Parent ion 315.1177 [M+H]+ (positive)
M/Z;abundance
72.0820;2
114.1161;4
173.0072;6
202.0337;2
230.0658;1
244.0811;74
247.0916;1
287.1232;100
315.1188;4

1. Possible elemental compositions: C14H19FN2O3S (+1.2 ppm), C10H18N8S2 (+2.7 ppm), C11H17F3N2O5 (+4.7 ppm); 52 CHNOPSFCl formulas within 10 ppm
2. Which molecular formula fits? C14H19FN2O3S
3. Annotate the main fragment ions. 287.1232 C13H20FN2O2S+, 244.0811 C11H15FNO2S+, 173.0072 C7H6FO2S+
4. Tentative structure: c1(C)cccc(F)c1S(=O)(=O)N1CCCNC(=O)C1CC
5. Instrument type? Bruker timsTOF Pro 2
6. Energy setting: 20 eV
7. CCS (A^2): 164.3
